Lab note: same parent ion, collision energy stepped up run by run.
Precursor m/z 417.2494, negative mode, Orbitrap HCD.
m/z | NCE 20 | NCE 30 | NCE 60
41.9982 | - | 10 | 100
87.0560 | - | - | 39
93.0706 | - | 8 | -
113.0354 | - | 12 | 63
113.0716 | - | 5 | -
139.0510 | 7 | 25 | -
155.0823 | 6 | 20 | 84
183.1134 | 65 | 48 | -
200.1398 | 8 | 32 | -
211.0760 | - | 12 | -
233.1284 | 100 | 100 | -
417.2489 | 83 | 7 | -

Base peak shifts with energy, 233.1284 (C13H17N2O2-) first, then 41.9982 (CNO-) at the top of the ramp.
ADDUCT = [M-H]-
FRAGMENTS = 233.1284 C13H17N2O2-; 200.1398 C9H18N3O2-; 183.1134 C9H15N2O2-; 155.0823 C7H11N2O2-; 139.0510 C6H7N2O2-; 113.0354 C4H5N2O2-; 87.0560 C3H7N2O-; 41.9982 CNO-
FORMULA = C22H34N4O4
SMILES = CC=CC=CC=CC(=O)N(C)C(C(=O)NC(C)C(=O)N1CCCC1C(N)=O)C(C)C
